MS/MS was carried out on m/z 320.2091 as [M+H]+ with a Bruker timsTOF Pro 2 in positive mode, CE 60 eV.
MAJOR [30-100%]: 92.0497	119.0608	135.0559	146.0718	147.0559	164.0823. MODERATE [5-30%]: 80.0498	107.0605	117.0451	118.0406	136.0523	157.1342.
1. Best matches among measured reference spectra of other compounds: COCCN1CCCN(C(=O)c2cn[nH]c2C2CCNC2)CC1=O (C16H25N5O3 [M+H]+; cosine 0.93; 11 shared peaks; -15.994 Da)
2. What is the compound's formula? C16H25N5O2
3. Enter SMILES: O=C(c1cn[nH]c1C1CCNC1)N1CCN(C2CCOC2)CC1
4. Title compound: 1-(oxolan-3-yl)-4-[5-(pyrrolidin-3-yl)-1H-pyrazole-4-carbonyl]piperazine
